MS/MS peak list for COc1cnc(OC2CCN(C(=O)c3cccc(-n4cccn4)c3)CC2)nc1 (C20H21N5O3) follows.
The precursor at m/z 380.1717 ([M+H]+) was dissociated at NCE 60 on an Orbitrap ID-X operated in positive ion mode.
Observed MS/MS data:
> 67.0542 2
> 127.0502 12
> 143.0605 32
> 157.0761 14
> 161.0711 3
> 171.0555 100
> 183.0555 2
> 200.0820 8
> 254.1290 3
